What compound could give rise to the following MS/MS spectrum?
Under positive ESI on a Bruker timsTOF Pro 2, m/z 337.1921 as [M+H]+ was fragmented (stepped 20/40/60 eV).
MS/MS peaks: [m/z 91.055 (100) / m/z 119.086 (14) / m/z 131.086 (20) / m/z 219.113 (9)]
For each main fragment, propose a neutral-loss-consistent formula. 219.113 C12H15N2O2+, 131.086 C10H11+, 119.086 C9H11+, 91.055 C7H7+. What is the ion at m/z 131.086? C10H11+. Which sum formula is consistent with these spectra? C21H24N2O2. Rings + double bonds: 11. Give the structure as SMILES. CCC(NC(=O)C(=O)N(Cc1ccccc1)C1CC1)c1ccccc1.
